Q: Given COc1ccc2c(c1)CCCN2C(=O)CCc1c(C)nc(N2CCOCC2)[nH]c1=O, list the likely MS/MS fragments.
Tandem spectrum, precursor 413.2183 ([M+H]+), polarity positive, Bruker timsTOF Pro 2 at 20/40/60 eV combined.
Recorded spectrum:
  Peak m/z  Rel. Int.
=====================
    96.045          6
   164.082          3
   164.107          4
   178.098          2
   208.109        100
   222.124          4
   250.119         94
   413.219          4
CCS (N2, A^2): 210.0
